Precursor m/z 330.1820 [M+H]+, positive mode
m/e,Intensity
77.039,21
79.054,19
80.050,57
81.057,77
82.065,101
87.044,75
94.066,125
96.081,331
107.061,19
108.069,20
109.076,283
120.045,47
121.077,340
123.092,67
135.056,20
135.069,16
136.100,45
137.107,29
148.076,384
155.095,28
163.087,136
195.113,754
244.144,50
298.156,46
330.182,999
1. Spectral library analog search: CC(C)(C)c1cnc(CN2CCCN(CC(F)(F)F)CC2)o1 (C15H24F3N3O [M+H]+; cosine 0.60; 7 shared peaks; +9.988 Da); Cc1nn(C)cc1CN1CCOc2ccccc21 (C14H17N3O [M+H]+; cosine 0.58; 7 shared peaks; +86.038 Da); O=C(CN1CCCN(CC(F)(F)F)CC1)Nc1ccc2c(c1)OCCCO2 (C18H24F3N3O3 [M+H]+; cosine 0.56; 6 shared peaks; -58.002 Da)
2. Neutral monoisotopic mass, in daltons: 329.1739
3. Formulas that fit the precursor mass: C13H26F3N3OS (-0.4 ppm), C18H23N3O3 (+2.4 ppm), C11H28N3O6P (+9.6 ppm), C16H22F3N3O (+9.8 ppm); 36 CHNOPSFCl formulas within 10 ppm
4. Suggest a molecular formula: C18H23N3O3
5. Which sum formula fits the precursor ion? C18H24N3O3+
6. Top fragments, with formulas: 195.113 C10H15N2O2+, 163.087 C9H11N2O+, 148.076 C9H10NO+, 121.077 C7H9N2+, 109.076 C6H9N2+, 94.066 C6H8N+, 87.044 C4H7O2+, 81.057 C5H7N+
7. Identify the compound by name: methyl 3-{4-[(3,4-dihydro-2H-1,4-benzoxazin-4-yl)methyl]-3,5-dimethyl-1H-pyrazol-1-yl}propanoate
8. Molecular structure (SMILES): COC(=O)CCn1nc(C)c(CN2CCOc3ccccc32)c1C
9. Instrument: Bruker timsTOF Pro 2
10. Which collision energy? stepped 20/40/60 eV
11. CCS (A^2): 178.4
